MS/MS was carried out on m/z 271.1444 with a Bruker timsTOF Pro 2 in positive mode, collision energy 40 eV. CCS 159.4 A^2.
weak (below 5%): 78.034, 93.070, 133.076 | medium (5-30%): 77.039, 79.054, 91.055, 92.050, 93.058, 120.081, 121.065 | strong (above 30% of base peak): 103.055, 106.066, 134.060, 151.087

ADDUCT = [M+H]+
NEUTRAL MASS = 270.1368
CANDIDATE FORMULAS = C16H18N2O2 (+1.1 ppm), C13H19FN2O3 (-3.1 ppm), C13H22ClF3 (+3.4 ppm), C9H15FN8O (+6.8 ppm), C8H23ClN6S (-8.2 ppm); 21 CHNOPSFCl formulas within 10 ppm
FORMULA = C16H18N2O2
GROUPS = amide; alcohol; benzene ring; pyridine
SMILES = O=C(CCc1cccnc1)NC(CO)c1ccccc1
